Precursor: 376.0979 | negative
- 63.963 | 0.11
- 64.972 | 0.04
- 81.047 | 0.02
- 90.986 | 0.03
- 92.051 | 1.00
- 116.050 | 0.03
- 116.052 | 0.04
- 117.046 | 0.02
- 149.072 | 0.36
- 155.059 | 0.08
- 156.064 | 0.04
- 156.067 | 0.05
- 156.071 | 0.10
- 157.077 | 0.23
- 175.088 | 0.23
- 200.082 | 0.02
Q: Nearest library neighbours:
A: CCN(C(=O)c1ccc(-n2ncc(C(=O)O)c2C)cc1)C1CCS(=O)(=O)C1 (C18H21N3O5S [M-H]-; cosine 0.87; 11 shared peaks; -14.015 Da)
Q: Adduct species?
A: [M-H]-
Q: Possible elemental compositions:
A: C17H19N3O5S (+1.7 ppm), C17H22ClF2NO2S (+6.3 ppm), C13H15N9O3S (+8.8 ppm); 124 CHNOPSFCl formulas within 10 ppm
Q: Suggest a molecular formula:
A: C17H19N3O5S
Q: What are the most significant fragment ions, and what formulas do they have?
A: 175.088 C10H11N2O-; 157.077 C10H9N2-; 92.051 C6H6N-; 64.972 HO2S-; 63.963 O2S-
Q: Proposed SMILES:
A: Cc1c(C(=O)O)cnn1-c1ccc(C(=O)N(C)C2CCS(=O)(=O)C2)cc1
Q: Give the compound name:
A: 1-{4-[(1,1-dioxo-1lambda6-thiolan-3-yl)(methyl)carbamoyl]phenyl}-5-methyl-1H-pyrazole-4-carboxylic acid
Q: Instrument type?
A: Bruker timsTOF Pro 2
Q: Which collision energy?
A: 60 eV
Q: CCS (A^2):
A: 206.6
